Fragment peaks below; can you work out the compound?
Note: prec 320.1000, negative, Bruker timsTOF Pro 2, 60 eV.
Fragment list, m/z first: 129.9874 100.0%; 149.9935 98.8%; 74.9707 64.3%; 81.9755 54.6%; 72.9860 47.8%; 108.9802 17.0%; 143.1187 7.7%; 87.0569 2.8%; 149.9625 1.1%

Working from [M-H]-: M = 320.1000 + 1.0073 = 321.1073 Da.
formula_candidates=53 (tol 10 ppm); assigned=C11H17F2N5O2S; error=+0.5 ppm; rdbe=5
Given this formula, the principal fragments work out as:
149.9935 C3H2F2N3S-, loss of C8H14N2O2
143.1187 C7H15N2O-, loss of C4HF2N3OS
129.9874 C3HFN3S-, loss of C8H15FN2O2
Which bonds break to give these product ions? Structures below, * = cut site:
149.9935 *Nc1nnc(C(F)F)s1
143.1187 *NC(C)C(=O)NC(C)(C)C
Conclusion: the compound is CC(C)(C)NC(=O)C(C)NC(=O)Nc1nnc(C(F)F)s1, formula C11H17F2N5O2S.
